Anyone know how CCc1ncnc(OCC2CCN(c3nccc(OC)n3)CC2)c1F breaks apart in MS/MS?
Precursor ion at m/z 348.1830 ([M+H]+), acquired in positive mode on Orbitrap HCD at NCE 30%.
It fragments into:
mz <- c(138.0659, 152.0815, 206.1287)
intensity <- c(7, 7, 100)
label <- c("C6H8N3O+", "C7H10N3O+", "C11H16N3O+")
